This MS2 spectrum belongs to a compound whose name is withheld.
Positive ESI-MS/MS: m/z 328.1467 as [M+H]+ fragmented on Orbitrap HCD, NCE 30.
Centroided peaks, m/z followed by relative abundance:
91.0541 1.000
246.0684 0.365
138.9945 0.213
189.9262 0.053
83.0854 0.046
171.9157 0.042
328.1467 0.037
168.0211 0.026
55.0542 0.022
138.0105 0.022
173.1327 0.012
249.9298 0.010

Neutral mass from [M+H]+: 328.1467 - 1.0073 = 327.1394 Da.
formula_candidates=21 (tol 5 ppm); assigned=C20H22ClNO; error=+1.3 ppm; rdbe=10
Interpretation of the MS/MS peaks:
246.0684 C14H13ClNO+, loss of C6H10
138.9945 C7H4ClO+, loss of C13H19N
91.0541 C7H7+, loss of C13H16ClNO; benzyl/tropylium
83.0854 C6H11+, loss of C14H12ClNO
Which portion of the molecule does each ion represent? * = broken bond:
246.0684 *N(Cc1ccccc1)C(=O)c1ccc(Cl)cc1
138.9945 *C(=O)c1ccc(Cl)cc1
91.0541 *Cc1ccccc1
83.0854 *C1CCCCC1
The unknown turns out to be FPS-ZM1; its formula is C20H22ClNO and its SMILES is O=C(c1ccc(Cl)cc1)N(Cc1ccccc1)C1CCCCC1.
